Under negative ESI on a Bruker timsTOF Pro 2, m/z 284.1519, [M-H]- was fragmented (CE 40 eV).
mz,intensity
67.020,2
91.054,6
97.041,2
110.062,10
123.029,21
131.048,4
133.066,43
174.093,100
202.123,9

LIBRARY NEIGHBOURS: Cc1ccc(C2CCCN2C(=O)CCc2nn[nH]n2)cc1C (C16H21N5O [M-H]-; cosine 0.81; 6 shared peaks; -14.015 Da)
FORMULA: C15H19N5O
FRAGMENTS: 202.123 C13H16NO-, 174.093 C11H12NO-, 131.048 C9H7O-, 123.029 C4H3N4O-, 110.062 C6H8NO-, 91.054 C7H7-
SMILES: Cc1ccc(C2CCCN2C(=O)CCc2nn[nH]n2)cc1
